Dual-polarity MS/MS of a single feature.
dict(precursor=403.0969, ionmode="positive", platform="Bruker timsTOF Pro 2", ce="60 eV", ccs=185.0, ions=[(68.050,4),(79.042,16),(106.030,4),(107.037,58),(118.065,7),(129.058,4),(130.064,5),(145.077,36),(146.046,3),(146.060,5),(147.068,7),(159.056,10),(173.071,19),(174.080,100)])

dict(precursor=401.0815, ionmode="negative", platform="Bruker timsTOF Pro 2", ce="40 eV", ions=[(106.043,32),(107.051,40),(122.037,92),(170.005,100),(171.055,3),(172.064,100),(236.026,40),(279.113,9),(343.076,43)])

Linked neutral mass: 402.0896 from 403.0969 as [M+H]+, 402.0888 from 401.0815 as [M-H]-
1. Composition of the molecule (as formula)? C19H18N2O6S
2. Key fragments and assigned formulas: from the [M-H]- precursor, 343.076 C17H15N2O4S-, 170.005 C7H6O3S-, 122.037 C7H6O2-, 107.051 C7H7O-, 106.043 C7H6O-
3. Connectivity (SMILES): S(=O)(=O)(Nc1ccc2oc(C3CC3)nc2c1)c1ccc(OCC(=O)O)c(C)c1
